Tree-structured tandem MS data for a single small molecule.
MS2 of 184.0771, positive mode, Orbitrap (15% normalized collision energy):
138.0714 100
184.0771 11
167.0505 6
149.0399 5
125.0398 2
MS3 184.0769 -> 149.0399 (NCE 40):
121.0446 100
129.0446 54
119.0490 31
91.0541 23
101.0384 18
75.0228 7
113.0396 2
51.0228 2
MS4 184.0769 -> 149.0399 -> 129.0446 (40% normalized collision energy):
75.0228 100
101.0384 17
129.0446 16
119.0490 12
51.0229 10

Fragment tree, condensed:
C9H11FNO2+ -(H5NO)-> C9H6FO+
ADDUCT: [M+H]+
FORMULA: C9H10FNO2
SMILES: NC(Cc1ccc(F)cc1)C(=O)O
NAME: p-FLUOROPHENYLALANINE
